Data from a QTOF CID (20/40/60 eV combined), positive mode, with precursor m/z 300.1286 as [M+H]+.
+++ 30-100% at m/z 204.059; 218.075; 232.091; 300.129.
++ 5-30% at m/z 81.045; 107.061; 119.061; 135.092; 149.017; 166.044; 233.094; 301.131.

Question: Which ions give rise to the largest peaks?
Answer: 232.091 C12H14N3S+, 218.075 C11H12N3S+, 204.059 C10H10N3S+, 166.044 C7H8N3S+, 149.017 C7H5N2S+, 135.092 C8H11N2+, 119.061 C7H7N2+, 81.045 C4H5N2+
Question: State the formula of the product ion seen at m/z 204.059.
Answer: C10H10N3S+
Question: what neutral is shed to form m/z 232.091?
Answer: C3H4N2
Question: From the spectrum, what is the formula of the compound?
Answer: C15H17N5S
Question: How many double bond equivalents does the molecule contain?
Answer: 10
Question: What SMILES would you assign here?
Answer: Cc1csc2ncnc(N3CCCCC3c3ncc[nH]3)c12
